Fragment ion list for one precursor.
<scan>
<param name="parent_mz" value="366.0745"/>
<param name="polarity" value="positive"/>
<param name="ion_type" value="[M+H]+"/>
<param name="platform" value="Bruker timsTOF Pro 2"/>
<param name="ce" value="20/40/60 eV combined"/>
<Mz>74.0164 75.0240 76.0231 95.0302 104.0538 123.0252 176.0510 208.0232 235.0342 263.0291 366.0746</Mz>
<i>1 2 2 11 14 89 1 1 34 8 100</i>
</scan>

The [M+H]+ assignment implies a neutral mass of 366.0745 - 1.0073 = 365.0672 Da.
Mass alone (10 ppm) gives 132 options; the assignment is C16H16FN3O2S2, error +1.2 ppm, RDBE 10.
Reading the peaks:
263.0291 C12H8FN2O2S+, loss of C4H9NS
235.0342 C11H8FN2OS+, loss of C5H9NOS
123.0252 C7H4FO+, loss of C9H13N3OS2
104.0538 C4H10NS+, loss of C12H7FN2O2S
95.0302 C6H4F+, loss of C10H13N3O2S2
Verdict: O=C(Nc1nc(CC(=O)N2CCSCC2)cs1)c1ccccc1F (formula C16H16FN3O2S2).
